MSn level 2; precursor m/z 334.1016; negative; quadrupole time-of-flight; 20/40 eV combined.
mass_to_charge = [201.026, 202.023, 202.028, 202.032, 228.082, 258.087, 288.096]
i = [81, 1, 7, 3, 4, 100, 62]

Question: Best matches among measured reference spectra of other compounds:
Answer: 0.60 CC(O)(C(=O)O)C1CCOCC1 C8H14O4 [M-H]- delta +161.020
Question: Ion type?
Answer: [M+HCOO]-
Question: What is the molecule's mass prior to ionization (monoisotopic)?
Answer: 289.1038
Question: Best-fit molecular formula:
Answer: C12H14F3N3O2
Question: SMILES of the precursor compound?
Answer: c1(C(F)(F)F)cccc(CNC(=O)NC2CC2CO)n1
Question: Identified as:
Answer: 3-[(1R,2R)-2-(hydroxymethyl)cyclopropyl]-1-{[6-(trifluoromethyl)pyridin-2-yl]methyl}urea
